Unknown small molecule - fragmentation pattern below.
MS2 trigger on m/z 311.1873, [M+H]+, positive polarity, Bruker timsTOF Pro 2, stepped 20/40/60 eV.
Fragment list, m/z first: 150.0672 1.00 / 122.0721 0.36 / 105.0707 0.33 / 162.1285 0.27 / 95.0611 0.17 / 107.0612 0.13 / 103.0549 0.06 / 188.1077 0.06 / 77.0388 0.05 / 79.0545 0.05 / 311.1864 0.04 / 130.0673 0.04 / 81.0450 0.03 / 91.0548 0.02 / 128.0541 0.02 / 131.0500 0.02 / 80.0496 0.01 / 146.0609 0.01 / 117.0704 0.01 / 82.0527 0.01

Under [M+H]+, neutral M equals 311.1873 - 1.0073 = 310.1800 Da.
24 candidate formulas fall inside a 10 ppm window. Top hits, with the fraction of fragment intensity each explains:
C15H23FN4O2 -1.5 ppm, 99%
C18H22N4O +2.1 ppm, 97%
C11H19FN10 +7.1 ppm, 57%
C15H26N4OS -8.7 ppm, 98%
Result: C18H22N4O (+2.1 ppm, RDBE 10). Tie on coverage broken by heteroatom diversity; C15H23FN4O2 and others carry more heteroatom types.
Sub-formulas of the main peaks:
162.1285 C11H16N+, loss of C7H7N3O
150.0672 C7H8N3O+, loss of C11H15N
122.0721 C6H8N3+, loss of C12H15NO
107.0612 C6H7N2+, loss of C12H16N2O
105.0707 C8H9+, loss of C10H14N4O
103.0549 C8H7+, loss of C10H16N4O
95.0611 C5H7N2+, loss of C13H16N2O
These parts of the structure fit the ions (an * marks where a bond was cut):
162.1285 *N(CC=C)CCc1ccccc1
150.0672 *C(=O)NCc1ccnc(C)n1
122.0721 *NCc1ccnc(C)n1
107.0612 *Cc1ccnc(C)n1
The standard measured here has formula C18H22N4O and structure C=CCN(CCc1ccccc1)C(=O)NCc1ccnc(C)n1.
